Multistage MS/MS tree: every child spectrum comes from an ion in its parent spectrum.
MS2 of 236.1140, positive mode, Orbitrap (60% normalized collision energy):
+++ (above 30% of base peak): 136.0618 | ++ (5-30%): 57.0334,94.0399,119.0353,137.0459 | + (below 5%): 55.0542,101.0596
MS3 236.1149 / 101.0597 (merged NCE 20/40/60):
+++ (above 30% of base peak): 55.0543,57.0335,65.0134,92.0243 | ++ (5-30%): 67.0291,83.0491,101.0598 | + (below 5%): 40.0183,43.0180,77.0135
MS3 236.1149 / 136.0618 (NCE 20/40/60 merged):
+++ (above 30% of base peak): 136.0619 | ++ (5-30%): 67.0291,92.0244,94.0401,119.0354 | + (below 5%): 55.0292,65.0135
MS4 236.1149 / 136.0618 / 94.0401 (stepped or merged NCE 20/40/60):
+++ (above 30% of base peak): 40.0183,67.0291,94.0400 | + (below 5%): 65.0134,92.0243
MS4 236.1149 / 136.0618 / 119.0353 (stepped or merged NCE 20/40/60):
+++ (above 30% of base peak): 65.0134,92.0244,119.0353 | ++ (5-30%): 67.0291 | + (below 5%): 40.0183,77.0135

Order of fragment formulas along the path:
C10H14N5O2+, minus C5H5N5 gives C5H9O2+
C10H14N5O2+, minus C5H8O2 gives C5H6N5+, minus CH2N2 gives C4H4N3+
C10H14N5O2+, minus C5H8O2 gives C5H6N5+, minus H3N gives C5H3N4+
ADDUCT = [M+H]+
FORMULA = C10H13N5O2
SMILES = CC1OC(n2cnc3c(N)ncnc32)CC1O
NAME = 2',5'-Dideoxyadenosine
